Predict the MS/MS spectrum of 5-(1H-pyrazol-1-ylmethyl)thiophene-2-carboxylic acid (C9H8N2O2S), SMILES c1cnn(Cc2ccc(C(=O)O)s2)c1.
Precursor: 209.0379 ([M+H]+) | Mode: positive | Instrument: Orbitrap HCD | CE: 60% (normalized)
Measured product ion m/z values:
mass/charge, Rel. Int., Annotation
44.9792, 32, 
53.0384, 48, 
68.9790, 10, 
85.0103, 45, C4H5S+
97.0104, 79, C5H5S+
113.0053, 100, C5H5OS+
141.0002, 41, C6H5O2S+
